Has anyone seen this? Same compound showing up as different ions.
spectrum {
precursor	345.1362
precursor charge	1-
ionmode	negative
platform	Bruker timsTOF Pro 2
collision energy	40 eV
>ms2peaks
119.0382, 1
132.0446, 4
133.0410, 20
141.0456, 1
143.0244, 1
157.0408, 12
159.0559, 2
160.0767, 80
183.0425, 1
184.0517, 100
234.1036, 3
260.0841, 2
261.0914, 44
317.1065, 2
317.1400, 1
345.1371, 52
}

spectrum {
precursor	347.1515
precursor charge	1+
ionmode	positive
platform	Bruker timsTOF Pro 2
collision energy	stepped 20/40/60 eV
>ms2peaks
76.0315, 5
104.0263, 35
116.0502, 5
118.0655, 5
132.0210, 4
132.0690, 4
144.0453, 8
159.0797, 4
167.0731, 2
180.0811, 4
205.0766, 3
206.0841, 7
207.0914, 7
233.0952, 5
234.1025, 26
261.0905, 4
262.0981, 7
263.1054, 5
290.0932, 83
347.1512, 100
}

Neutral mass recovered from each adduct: 346.1435 from 345.1362 as [M-H]-, 346.1442 from 347.1515 as [M+H]+.
Question: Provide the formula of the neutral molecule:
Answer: C20H18N4O2
Question: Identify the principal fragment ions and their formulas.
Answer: from the [M-H]- precursor, 184.0517 C10H6N3O-, 160.0767 C10H10NO-, 157.0408 C9H5N2O-, 133.0410 C7H5N2O-, 132.0446 C8H6NO-
Question: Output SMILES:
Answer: O=C(Nc1cccc(-n2ccnc2)c1)c1ccc(C(=O)NC2CC2)cc1
